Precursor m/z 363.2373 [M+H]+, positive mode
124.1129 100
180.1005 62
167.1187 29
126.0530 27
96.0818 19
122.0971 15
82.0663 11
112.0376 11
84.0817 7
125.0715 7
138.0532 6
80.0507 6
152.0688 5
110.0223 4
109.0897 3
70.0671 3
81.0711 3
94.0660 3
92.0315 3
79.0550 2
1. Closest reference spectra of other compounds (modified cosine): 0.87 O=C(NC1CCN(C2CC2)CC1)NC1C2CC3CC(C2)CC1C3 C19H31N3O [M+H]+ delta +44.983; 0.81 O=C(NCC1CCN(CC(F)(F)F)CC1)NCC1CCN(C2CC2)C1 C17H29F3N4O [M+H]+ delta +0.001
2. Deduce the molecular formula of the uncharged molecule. C17H29F3N4O
3. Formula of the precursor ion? C17H30F3N4O+
4. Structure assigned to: 1-(1-cyclopropylpiperidin-4-yl)-3-{[1-(2,2,2-trifluoroethyl)piperidin-4-yl]methyl}urea
5. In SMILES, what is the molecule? O=C(NCC1CCN(CC(F)(F)F)CC1)NC1CCN(C2CC2)CC1
6. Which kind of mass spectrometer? Bruker timsTOF Pro 2
7. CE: 60 eV
8. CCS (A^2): 187.7
